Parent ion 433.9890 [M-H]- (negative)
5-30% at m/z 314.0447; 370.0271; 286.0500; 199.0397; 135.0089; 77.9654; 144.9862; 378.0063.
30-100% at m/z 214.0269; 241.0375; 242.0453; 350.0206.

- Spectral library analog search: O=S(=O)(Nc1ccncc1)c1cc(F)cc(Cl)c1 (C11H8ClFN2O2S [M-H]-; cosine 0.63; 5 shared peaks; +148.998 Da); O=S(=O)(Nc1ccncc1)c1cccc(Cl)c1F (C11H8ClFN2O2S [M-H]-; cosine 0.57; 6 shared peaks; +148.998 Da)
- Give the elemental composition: C19H11ClFNO6S
- What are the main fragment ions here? 378.0063 C19H8NO6S-; 242.0453 C13H8NO4-; 241.0375 C13H7NO4-; 199.0397 C12H7O3-; 77.9654 NO2S-
- Please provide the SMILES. O=c1c2c(O)cccc2oc2cc(NS(=O)(=O)c3cccc(Cl)c3F)cc(O)c12
- Name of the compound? PGAM1-IN-1
- Instrument: Orbitrap ID-X
- CE: NCE 60
